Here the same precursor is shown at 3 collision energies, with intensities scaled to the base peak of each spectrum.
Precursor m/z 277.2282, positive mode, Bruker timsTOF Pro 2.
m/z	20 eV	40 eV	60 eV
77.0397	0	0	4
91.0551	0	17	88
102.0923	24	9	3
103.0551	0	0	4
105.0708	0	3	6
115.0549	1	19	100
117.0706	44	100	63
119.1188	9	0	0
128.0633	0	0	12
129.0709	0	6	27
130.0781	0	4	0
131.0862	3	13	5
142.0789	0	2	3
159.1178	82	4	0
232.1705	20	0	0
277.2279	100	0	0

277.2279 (C17H29N2O+) rules the low-energy spectrum, and 115.0549 (C9H7+) rules the high-energy one.
1. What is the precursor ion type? [M+H]+
2. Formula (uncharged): C17H28N2O
3. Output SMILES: c1cccc(C2CC(NCC(O)CN(C)C)C2(C)C)c1
